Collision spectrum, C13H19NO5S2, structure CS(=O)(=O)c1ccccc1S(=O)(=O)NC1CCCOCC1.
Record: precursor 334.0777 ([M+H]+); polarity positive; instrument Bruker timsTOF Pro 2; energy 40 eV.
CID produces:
m/z | Intensity
:-: | :-:
69.0702 | 0.04
71.0871 | 0.03
77.0397 | 0.05
79.0550 | 0.39
81.0341 | 0.06
81.0706 | 1.00
97.0119 | 0.03
99.0793 | 0.06
109.0291 | 0.57
111.0280 | 0.03
125.0063 | 0.03
126.0123 | 0.02
133.0648 | 0.10
218.9791 | 0.40
219.9756 | 0.02
